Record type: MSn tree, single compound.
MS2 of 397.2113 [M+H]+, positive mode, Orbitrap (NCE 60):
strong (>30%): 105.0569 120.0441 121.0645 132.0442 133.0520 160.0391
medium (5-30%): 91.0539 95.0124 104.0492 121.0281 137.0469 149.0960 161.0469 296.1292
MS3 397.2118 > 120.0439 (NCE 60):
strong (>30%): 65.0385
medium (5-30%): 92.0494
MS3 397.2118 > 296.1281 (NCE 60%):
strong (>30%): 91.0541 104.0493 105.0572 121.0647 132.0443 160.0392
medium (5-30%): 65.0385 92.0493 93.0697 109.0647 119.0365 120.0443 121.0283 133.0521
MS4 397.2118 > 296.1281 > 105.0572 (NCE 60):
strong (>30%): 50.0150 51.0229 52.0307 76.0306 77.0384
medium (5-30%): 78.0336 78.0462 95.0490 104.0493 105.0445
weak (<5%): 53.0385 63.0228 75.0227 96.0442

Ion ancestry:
C23H29N2O4+ -(C16H23NO3)-> C7H6NO+
C23H29N2O4+ -(C5H11NO)-> C18H18NO3+ -(C11H11O3)-> C7H7N+
{"formula": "C23H28N2O4", "smiles": "CC(C)c1ccccc1OCC(=O)Nc1ccc(C(=O)NCC2CCCO2)cc1"}
